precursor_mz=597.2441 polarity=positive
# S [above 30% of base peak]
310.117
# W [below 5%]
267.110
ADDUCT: [2M+Na]+
FORMULA: C15H17N3O3
FRAGMENTS: 310.117 C15H17N3NaO3+
SMILES: c1(OCC(=O)N2CCCCC2)ccccc1-c1nnco1
NAME: 2-[2-(1,3,4-oxadiazol-2-yl)phenoxy]-1-(piperidin-1-yl)ethan-1-one
INSTRUMENT: Bruker timsTOF Pro 2
COLLISION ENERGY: 20/40/60 eV combined
CCS: 236.7
